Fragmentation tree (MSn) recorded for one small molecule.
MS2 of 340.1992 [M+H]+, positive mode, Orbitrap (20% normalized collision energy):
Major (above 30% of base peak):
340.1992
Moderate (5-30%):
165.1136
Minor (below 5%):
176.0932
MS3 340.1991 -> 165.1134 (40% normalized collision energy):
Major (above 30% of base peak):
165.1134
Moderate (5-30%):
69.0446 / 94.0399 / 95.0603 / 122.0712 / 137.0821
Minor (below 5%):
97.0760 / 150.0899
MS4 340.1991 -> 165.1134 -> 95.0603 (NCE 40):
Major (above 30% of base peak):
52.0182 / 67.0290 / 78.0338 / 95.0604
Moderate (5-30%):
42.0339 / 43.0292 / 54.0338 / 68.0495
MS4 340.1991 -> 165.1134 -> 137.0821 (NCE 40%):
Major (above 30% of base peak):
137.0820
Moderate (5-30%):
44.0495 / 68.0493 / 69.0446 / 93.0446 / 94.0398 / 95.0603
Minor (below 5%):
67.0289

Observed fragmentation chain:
C16H22N9+ -(C8H9N5)-> C8H13N4+ -(C2H4)-> C6H9N4+
1. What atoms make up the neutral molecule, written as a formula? C16H21N9
2. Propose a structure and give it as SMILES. CCNc1ccnc(N2CCN(c3nccn4c(C)nnc34)CC2)n1
